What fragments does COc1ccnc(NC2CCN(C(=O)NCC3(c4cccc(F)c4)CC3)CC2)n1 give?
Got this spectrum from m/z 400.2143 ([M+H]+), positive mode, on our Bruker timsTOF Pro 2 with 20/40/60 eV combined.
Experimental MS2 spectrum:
- > 30 %: 235.120 [C11H15N4O2+], 400.215 [C21H27FN5O2+]
- 5–30 %: 84.081 [C5H10N+], 109.043 [C7H6F+], 126.067, 164.083, 209.141
- ≤ 5 %: 149.077 [C10H10F+], 192.114, 207.089 [C9H11N4O2+], 252.146 [C11H18N5O2+]
CCS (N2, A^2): 186.2
